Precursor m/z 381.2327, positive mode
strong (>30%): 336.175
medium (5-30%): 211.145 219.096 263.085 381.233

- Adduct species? [M+H]+
- What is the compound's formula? C19H32N4O2S
- What's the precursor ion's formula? C19H33N4O2S+
- DBE: 6
- Functional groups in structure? amide; tertiary amine; urea; piperidine; thiophene
- Molecular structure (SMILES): CCN(CC)C(=O)N1CCCC(C(=O)NCC(c2cccs2)N(C)C)C1
- Compound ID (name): N3-[2-(dimethylamino)-2-(thiophen-2-yl)ethyl]-N1,N1-diethylpiperidine-1,3-dicarboxamide
- Instrument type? Bruker timsTOF Pro 2
- Energy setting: 20 eV
- CCS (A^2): 188.6
